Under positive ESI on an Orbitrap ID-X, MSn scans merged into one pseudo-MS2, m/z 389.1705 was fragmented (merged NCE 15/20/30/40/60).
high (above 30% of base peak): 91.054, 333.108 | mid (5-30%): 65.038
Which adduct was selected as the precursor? [M+H]+
Neutral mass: 388.1634
Which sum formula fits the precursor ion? C20H25N2O6+
Give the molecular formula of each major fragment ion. 333.108 C16H17N2O6+, 91.054 C7H7+
Peak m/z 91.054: C7H7+
List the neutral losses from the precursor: C4H8 (butene) to 333.108
Motif-indicating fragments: 91.054 = benzyl/tropylium
Formula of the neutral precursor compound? C20H24N2O6
Double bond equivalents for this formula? 10
Functional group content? ester, carbamate, benzene ring, pyridine
Structure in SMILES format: C(=O)(OCC)c1c(OCc2ccccc2)c(=O)ccn1NC(=O)OC(C)(C)C
